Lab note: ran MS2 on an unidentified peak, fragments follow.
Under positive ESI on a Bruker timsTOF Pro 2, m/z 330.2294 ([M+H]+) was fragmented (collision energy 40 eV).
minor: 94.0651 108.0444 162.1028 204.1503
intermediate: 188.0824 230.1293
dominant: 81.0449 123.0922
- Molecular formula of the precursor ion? C18H28N5O+
- Candidate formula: C18H27N5O
- Equivalents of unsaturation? 8
- Annotation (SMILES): CC(C)n1cc(CN2CCCN(C(=O)c3cccn3C)CC2)cn1
- What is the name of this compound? 1-(1-methyl-1H-pyrrole-2-carbonyl)-4-{[1-(propan-2-yl)-1H-pyrazol-4-yl]methyl}-1,4-diazepane
